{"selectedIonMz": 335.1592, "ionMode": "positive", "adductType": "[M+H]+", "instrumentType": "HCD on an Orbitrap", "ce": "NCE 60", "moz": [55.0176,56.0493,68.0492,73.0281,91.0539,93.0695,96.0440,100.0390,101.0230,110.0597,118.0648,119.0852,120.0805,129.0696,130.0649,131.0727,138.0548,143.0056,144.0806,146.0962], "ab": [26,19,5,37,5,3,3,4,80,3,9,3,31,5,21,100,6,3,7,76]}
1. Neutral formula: C17H22N2O5
2. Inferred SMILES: CCOC(=O)CCC(=O)NCC1CN(c2ccc(C)cc2)C(=O)O1
